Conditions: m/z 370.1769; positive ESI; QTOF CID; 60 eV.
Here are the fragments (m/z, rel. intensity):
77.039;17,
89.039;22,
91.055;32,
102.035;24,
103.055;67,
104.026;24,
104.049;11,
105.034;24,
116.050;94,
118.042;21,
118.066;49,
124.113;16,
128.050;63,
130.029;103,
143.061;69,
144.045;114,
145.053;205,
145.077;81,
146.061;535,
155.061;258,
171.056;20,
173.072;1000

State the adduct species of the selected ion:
[M+H]+
Write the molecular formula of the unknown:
C20H23N3O4
Best-matching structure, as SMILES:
Cc1nn(CC(=O)N2C(C(=O)O)CC3CCCCC32)c(=O)c2ccccc12
